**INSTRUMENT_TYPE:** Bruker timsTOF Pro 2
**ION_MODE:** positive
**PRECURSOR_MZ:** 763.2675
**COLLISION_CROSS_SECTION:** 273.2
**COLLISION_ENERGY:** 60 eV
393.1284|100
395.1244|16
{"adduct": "[2M+Na]+", "formula": "C17H26N2O3S2"}
